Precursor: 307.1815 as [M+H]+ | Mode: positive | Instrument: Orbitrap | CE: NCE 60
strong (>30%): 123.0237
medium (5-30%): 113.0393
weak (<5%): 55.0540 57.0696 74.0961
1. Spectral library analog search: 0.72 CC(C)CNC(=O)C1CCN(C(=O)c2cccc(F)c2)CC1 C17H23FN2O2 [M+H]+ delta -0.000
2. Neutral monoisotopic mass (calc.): 306.1744
3. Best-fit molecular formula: C17H23FN2O2
4. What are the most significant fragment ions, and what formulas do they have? 123.0237 C7H4FO+
5. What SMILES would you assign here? CCCCNC(=O)C1CCN(C(=O)c2ccccc2F)CC1
